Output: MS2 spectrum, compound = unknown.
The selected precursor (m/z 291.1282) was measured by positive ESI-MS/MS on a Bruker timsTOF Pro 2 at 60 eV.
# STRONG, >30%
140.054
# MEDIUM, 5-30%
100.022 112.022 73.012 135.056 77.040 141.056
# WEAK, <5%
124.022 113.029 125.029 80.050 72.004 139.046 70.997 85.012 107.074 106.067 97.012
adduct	[M+H]+
formula	C14H18N4OS
smiles	Cc1csc(C(C)(C)NC(=O)c2cc(C3CC3)[nH]n2)n1
